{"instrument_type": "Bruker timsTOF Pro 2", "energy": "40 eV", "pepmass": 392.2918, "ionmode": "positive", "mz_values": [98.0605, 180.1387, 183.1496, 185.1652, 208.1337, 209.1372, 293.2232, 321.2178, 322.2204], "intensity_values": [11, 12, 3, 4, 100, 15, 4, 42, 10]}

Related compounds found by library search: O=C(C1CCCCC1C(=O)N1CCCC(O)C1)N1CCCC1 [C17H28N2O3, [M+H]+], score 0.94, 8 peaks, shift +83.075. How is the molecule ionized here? [M+H]+. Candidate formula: C22H37N3O3. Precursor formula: C22H38N3O3+. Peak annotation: 321.2178 C18H29N2O3+; 293.2232 C17H29N2O2+; 208.1337 C12H18NO2+; 180.1387 C11H18NO+; 98.0605 C5H8NO+. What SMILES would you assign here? O=C(C1CCCCC1C(=O)N1CCN(CC2CCOCC2)CC1)N1CCCC1. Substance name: 1-[(oxan-4-yl)methyl]-4-[2-(pyrrolidine-1-carbonyl)cyclohexanecarbonyl]piperazine.
